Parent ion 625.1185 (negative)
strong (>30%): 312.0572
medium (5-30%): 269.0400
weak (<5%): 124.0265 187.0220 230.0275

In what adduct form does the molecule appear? [2M-H]-. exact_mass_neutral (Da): 313.0633. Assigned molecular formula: C14H11N5O2S. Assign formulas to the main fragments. 124.0265 C3H2N5O-. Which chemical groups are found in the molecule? amide, benzene ring, thiophene. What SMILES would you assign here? O=C(NCc1nnn[nH]1)c1cc2c(s1)-c1ccccc1OC2. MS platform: Bruker timsTOF Pro 2. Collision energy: 20/40/60 eV combined. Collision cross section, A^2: 229.7.
